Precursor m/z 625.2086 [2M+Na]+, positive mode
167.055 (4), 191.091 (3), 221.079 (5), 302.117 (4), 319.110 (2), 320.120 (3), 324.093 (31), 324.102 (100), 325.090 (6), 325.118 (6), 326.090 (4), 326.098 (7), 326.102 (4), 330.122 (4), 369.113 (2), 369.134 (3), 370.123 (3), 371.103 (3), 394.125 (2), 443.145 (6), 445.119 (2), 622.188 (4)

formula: C12H19N3O4S
instrument: Bruker timsTOF Pro 2
collision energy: 20 eV
ccs: 234.9
